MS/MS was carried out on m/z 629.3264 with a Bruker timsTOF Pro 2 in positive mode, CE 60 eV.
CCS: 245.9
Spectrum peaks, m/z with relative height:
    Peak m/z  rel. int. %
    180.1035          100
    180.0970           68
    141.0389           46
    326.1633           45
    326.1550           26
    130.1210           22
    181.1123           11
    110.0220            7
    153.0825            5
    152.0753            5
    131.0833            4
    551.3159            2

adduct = [2M+Na]+
formula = C15H21N5O2
fragments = 130.1210 C7H16NO+; 110.0220 C3H5NNaO2+
groups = ester; methoxy; secondary amine; benzene ring
smiles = COC(=O)C(NCc1nnnn1-c1ccccc1)C(C)(C)C
